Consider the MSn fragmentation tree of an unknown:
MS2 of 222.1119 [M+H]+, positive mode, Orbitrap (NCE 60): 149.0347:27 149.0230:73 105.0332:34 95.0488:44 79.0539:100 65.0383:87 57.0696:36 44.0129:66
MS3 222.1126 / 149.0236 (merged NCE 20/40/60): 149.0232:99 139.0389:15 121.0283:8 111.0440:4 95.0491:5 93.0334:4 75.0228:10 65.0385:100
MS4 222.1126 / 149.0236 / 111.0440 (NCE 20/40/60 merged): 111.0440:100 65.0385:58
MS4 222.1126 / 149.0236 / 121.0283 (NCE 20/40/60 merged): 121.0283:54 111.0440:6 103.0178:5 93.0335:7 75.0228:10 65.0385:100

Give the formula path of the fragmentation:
C12H16NO3+, minus C4H11N gives C8H5O3+, minus CO gives C7H5O2+
1. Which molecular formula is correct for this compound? C12H15NO3
2. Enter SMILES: CC(C)(C)NC(=O)c1ccc(C(=O)O)cc1
